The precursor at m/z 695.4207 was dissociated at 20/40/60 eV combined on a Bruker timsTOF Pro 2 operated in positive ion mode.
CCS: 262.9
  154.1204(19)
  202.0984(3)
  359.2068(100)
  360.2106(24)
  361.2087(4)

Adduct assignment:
[2M+Na]+
Candidate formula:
C17H28N4O3
What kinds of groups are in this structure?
urea, pyridine, morpholine
Resolved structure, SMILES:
CCOCC(NC(=O)Nc1cccnc1N1CCOCC1)C(C)C
Library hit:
3-(1-ethoxy-3-methylbutan-2-yl)-1-[2-(morpholin-4-yl)pyridin-3-yl]urea
